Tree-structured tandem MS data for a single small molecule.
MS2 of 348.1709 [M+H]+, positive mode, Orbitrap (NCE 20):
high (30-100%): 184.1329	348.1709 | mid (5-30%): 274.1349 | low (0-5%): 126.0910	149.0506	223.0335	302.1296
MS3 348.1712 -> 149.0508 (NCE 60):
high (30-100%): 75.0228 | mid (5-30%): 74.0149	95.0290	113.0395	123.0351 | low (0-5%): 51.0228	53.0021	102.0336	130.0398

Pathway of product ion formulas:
C18H23FN3O3+ -(C10H17NO3)-> C8H6FN2+
Formula	C18H22FN3O3
Smiles	CCOCC(=O)N1CCCC(Cc2nc(-c3ccccc3F)no2)C1
